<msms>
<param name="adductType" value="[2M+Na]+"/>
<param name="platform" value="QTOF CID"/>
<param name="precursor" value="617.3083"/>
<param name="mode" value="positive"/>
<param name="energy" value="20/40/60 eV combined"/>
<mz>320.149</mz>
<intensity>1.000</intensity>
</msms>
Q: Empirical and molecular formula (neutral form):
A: C16H19N5O
Q: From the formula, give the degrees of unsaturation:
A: 10
